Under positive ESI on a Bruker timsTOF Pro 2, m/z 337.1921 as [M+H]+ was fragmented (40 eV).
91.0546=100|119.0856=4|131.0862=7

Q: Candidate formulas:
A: C21H24N2O2 (+3.1 ppm), C16H22F2N6 (-7.7 ppm), C26H24 (-8.9 ppm), C15H29ClN2O4 (+9.6 ppm); 30 CHNOPSFCl formulas within 10 ppm
Q: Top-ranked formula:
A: C21H24N2O2
Q: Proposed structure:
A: C(=O)(C(=O)NC(CC)c1ccccc1)N(Cc1ccccc1)C1CC1
